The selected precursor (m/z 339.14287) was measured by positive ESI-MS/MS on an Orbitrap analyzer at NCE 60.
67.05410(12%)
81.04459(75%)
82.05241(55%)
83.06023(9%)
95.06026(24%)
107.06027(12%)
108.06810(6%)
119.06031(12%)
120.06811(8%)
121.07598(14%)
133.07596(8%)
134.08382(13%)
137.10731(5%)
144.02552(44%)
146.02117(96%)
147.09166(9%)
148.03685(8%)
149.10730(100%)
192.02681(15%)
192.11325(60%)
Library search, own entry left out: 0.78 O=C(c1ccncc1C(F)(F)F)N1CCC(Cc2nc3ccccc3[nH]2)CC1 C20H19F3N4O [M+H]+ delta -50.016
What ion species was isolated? [M+H]+
Which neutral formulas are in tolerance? C16H17F3N4O (+0.4 ppm), C15H21F3O5 (+4.4 ppm), C10H22N6O5S (-4.9 ppm), C9H14F4N10 (+5.0 ppm); 30 CHNOPSFCl formulas within 5 ppm
Give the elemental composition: C16H17F3N4O
Can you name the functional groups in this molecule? amide, pyridine, piperidine, imidazole, trifluoromethyl
Please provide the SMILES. O=C(c1ncccc1C(F)(F)F)N1CCC(Cc2ncc[nH]2)CC1
